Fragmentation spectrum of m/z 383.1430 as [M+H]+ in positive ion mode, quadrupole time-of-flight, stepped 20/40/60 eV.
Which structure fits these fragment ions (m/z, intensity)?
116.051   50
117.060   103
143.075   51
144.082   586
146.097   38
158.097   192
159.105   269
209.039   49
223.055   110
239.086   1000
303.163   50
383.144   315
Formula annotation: C21H22N2O3S
Functional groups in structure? aniline nitrogen, sulfonamide, benzene ring
Structure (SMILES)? CC1Cc2cc(S(N)(=O)=O)ccc2N1CCOc1cccc2ccccc12
